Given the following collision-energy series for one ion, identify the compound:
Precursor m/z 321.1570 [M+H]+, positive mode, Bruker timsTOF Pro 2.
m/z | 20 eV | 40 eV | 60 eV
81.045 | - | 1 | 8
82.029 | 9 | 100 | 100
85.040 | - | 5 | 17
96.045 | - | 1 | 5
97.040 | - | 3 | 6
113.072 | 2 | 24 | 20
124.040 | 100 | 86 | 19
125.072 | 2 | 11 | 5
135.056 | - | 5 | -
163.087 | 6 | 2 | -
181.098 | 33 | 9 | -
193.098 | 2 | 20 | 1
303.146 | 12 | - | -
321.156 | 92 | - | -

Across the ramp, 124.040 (C6H6NO2+) is the base peak at the low end and 82.029 (C4H4NO+) at the high end.
fragments	303.146 C15H19N4O3+, 193.098 C10H13N2O2+, 181.098 C9H13N2O2+, 125.072 C6H9N2O+, 124.040 C6H6NO2+, 113.072 C5H9N2O+, 85.040 C3H5N2O+, 82.029 C4H4NO+
formula	C15H20N4O4
smiles	CCn1cc(OC2COCC2NC(=O)c2c(C)noc2C)cn1
